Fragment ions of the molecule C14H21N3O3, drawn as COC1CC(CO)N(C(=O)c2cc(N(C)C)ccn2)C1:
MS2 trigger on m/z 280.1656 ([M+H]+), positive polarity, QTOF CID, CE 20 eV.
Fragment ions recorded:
**30-100%** 167.082 280.166 [C14H22N3O3+] 262.155 [C14H20N3O2+]
**5-30%** 114.092 [C6H12NO+] 121.077 [C7H9N2+]
**0-5%** 149.072 [C8H9N2O+]
